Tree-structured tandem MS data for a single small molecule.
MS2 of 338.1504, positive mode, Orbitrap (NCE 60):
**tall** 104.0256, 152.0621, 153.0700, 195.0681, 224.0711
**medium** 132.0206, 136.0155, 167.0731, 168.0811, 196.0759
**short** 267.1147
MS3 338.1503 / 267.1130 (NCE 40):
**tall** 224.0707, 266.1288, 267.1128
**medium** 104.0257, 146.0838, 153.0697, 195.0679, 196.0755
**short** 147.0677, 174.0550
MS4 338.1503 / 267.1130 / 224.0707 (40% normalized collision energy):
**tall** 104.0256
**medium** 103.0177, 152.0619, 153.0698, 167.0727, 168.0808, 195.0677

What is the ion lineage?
C19H20N3O3+, minus C3H5NO gives C16H15N2O2+, minus C2H5N gives C14H10NO2+
ADDUCT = [M+H]+
FORMULA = C19H19N3O3
SMILES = O=C1CCN(C(=O)c2ccc(C(=O)Nc3ccccc3)cc2)CCN1
